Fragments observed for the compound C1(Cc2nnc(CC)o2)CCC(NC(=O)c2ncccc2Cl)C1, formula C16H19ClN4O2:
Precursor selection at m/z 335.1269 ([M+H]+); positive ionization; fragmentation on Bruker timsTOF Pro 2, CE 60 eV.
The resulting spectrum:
76.019:8[C5H2N+] 79.055:4[C6H7+] 81.071:4[C6H9+] 84.985:2 111.996:100[C5H3ClN+] 113.071:13[C5H9N2O+] 130.006:4 139.006:3[C6H4ClN2+] 139.991:7[C6H3ClNO+]
Collision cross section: 175.5
